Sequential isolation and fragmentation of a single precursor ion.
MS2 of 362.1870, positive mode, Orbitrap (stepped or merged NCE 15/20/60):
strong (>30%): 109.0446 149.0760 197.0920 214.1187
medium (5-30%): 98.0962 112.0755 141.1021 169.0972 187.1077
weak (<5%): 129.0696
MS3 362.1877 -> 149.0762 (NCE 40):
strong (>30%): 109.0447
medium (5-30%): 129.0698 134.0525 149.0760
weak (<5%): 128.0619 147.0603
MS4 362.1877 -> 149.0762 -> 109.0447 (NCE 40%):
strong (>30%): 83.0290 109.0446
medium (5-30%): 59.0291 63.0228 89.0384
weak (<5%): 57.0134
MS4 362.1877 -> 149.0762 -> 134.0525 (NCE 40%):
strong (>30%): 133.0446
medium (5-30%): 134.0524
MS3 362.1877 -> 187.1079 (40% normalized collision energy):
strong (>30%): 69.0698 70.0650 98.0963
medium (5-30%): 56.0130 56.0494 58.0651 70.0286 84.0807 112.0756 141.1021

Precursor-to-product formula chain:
C19H25FN3O3+ -(C9H15N3O3)-> C10H10F+ -(C3H4)-> C7H6F+
C19H25FN3O3+ -(C9H15N3O3)-> C10H10F+ -(CH3)-> C9H7F+
1. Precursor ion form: [M+H]+
2. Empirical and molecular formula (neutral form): C19H24FN3O3
3. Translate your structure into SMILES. CCC1(CC)NC(=O)N(CC(=O)NC2CCCc3ccc(F)cc32)C1=O
